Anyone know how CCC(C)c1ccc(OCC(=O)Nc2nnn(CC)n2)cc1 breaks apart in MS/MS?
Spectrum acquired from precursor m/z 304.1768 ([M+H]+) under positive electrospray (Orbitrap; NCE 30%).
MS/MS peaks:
strong (>30%): 107.0490 114.0773 154.0721 163.1116
medium (5-30%): 57.0698 121.0647 126.0409 126.0772 155.0800 230.1036 248.1142 286.1664
